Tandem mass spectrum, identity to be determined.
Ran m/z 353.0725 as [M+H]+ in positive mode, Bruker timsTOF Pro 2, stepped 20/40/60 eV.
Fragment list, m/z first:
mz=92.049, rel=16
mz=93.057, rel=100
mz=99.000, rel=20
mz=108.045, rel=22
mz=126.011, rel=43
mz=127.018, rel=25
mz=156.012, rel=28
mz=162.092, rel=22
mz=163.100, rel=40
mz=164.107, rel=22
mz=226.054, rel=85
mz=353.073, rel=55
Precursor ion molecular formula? C16H18ClN2O3S+. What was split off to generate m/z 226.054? C6H6ClN. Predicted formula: C16H17ClN2O3S. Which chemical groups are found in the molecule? amide; aniline nitrogen; sulfonamide; benzene ring; aryl chloride. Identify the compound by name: N-{4-[(4-chlorophenyl)sulfamoyl]phenyl}butanamide. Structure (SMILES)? CCCC(=O)Nc1ccc(S(=O)(=O)Nc2ccc(Cl)cc2)cc1.
